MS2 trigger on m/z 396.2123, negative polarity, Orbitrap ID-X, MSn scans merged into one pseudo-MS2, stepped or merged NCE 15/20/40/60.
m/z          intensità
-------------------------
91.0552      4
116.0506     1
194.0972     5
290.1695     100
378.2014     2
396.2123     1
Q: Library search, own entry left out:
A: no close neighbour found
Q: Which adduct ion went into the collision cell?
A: [M-H]-
Q: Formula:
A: C23H31N3OS
Q: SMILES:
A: CN(C)C1CCCCC1NC(=S)NC(c1ccccc1)C(O)c1ccccc1
